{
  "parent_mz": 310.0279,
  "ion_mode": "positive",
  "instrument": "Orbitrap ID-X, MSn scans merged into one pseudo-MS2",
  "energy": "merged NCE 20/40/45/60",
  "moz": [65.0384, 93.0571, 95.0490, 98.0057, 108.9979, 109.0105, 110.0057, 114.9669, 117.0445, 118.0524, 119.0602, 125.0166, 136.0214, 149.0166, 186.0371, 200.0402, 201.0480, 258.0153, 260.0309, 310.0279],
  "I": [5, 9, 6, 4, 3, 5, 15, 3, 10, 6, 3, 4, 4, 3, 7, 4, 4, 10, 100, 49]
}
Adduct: [M+H]+
Candidate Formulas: C13H9F2N3S2 (+0.1 ppm), C15H7N3O3S (-0.6 ppm), C9H10Cl2FN5O2 (+3.4 ppm), C8H10ClFN5O3P (+4.0 ppm), C16H8NO4P (+4.9 ppm); 35 CHNOPSFCl formulas within 5 ppm
Formula: C13H9F2N3S2
Fragments: 260.0309 C12H10N3S2+, 258.0153 C12H8N3S2+
Rdbe: 10
Smiles: FC(F)Sc1nnc(-c2cccs2)n1-c1ccccc1
